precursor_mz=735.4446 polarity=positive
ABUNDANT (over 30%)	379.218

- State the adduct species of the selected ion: [2M+Na]+
- Exact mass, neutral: 356.2275
- Which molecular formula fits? C19H30F2N2O2
- Which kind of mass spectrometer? Bruker timsTOF Pro 2
- Which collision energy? 40 eV
- CCS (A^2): 264.2
